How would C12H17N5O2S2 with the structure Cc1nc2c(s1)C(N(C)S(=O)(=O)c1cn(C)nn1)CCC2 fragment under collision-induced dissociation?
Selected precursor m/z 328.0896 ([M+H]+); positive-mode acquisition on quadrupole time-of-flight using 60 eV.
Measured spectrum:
mz,norm. int. %
70.0660,30
85.0110,93
111.0277,15
113.0300,28
114.0369,15
126.0377,100
152.0534,83
183.0959,20
